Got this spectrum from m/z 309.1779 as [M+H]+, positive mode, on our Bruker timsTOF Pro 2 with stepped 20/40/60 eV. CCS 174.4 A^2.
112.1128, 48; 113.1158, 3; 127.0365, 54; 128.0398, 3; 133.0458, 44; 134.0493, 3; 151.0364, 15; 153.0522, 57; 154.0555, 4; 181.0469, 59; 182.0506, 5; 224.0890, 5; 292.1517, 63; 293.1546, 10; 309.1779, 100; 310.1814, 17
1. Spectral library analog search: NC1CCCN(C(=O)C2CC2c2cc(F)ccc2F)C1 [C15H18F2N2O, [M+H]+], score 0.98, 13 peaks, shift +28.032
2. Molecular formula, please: C17H22F2N2O
3. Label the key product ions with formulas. 292.1517 C17H20F2NO+; 181.0469 C10H7F2O+; 153.0522 C9H7F2+
4. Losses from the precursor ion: H3N (ammonia) to 292.1517
5. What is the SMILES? CC(N)C1CCCN(C(=O)C2CC2c2cc(F)ccc2F)C1
